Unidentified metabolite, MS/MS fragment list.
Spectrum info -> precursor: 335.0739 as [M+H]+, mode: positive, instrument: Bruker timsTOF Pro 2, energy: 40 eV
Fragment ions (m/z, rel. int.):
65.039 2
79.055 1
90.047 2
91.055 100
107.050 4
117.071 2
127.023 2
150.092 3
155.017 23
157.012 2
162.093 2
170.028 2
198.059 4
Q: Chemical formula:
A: C12H18N2O5S2
Q: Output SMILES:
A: CC(C(N)=O)S(=O)(=O)Cc1cccc(S(=O)(=O)N(C)C)c1
